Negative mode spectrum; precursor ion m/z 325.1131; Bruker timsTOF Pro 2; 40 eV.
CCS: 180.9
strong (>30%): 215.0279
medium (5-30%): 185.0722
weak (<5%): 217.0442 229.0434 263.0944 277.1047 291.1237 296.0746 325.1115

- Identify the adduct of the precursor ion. [M-H]-
- What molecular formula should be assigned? C17H18N4OS
- What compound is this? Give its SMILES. CCn1ccnc1CSc1nc(=O)c(C)c(-c2ccccc2)[nH]1
